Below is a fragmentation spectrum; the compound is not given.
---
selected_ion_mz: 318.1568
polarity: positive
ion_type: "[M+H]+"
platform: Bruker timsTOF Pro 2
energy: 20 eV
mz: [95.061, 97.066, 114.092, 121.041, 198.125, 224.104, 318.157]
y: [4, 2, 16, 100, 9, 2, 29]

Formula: C15H19N5O3
Smiles: Cc1noc(C(NC(=O)Nc2cccnc2)C2CCOCC2)n1
Name: 1-[(3-methyl-1,2,4-oxadiazol-5-yl)(oxan-4-yl)methyl]-3-(pyridin-3-yl)urea
